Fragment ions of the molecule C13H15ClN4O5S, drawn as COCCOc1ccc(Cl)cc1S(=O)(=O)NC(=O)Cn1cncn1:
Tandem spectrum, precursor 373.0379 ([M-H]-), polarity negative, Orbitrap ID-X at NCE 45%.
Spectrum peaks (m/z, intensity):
mz 141.982 height 100 | mz 205.968 height 34 ann C6H5ClNO3S- | mz 41.998 height 10 ann CNO- | mz 126.995 height 9 ann C6H4ClO- | mz 187.957 height 8 ann C6H3ClNO2S- | mz 264.009 height 7 ann C9H11ClNO4S- | mz 68.025 height 5 ann C2H2N3- | mz 125.046 height 4 ann C4H5N4O- | mz 373.037 height 4 ann C13H14ClN4O5S- | mz 231.947 height 3 ann C7H3ClNO4S- | mz 142.990 height 3 | mz 190.957 height 3 ann C6H4ClO3S-
